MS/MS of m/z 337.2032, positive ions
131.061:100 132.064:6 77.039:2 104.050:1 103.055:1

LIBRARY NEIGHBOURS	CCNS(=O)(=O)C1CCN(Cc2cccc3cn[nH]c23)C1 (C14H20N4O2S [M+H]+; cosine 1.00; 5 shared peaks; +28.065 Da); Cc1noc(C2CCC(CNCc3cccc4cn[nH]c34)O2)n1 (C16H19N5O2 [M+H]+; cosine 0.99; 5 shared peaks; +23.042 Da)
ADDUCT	[M+H]+
FORMULA	C20H24N4O
FRAGMENTS	131.061 C8H7N2+
GROUPS	amide, aniline nitrogen, benzene ring, pyrazole
SMILES	Cc1ccc(NCc2cccc3cn[nH]c23)cc1NC(=O)C(C)(C)C
NAME	N-(5-{[(1H-indazol-7-yl)methyl]amino}-2-methylphenyl)-2,2-dimethylpropanamide
INSTRUMENT	Bruker timsTOF Pro 2
COLLISION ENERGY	40 eV
CCS	181.5
